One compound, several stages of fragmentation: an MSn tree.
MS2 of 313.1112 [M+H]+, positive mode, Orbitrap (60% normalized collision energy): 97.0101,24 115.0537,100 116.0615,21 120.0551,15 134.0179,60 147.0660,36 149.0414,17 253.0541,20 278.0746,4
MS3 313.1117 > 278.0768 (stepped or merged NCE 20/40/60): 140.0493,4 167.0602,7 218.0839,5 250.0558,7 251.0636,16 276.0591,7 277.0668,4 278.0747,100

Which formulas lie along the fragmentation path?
C16H17N4OS+ -(H5NO)-> C16H12N3S+
{"formula": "C16H16N4OS", "smiles": "OC(CNc1ncnc2ncccc12)(c1cccs1)C1CC1"}
